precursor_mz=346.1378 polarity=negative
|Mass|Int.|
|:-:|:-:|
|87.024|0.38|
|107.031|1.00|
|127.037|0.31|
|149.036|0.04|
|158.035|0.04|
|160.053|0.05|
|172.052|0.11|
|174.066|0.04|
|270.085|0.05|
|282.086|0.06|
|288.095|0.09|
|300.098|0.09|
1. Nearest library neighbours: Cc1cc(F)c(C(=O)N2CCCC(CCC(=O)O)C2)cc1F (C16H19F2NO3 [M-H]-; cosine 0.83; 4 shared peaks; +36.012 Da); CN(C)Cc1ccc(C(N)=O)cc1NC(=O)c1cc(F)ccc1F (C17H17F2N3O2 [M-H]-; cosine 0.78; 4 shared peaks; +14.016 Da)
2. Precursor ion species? [M-H]-
3. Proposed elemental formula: C18H19F2N3O2
4. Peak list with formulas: 300.098 C16H12F2N3O-; 288.095 C15H12F2N3O-; 282.086 C16H10F2N3-; 270.085 C15H10F2N3-; 172.052 C9H6N3O-; 127.037 C7H5F2-; 107.031 C7H4F-; 87.024 C7H3-
5. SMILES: O=C(Nc1ccc(N2CCOCC2)nc1C)c1cccc(C(F)F)c1
6. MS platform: Bruker timsTOF Pro 2
7. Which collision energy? 60 eV
8. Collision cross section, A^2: 189.0
